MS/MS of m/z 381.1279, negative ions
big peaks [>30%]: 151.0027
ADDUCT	[M+HCOO]-
NEUTRAL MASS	336.1308
FORMULA	C17H21FN2O2S
PRECURSOR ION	C18H22FN2O4S-
FRAGMENTS	151.0027 C8H4FS-
SMILES	CC(NC(=O)NCc1cc2cc(F)ccc2s1)C1CCOCC1
NAME	3-[(5-fluoro-1-benzothiophen-2-yl)methyl]-1-[1-(oxan-4-yl)ethyl]urea
INSTRUMENT	Bruker timsTOF Pro 2
COLLISION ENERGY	60 eV
CCS	194.4
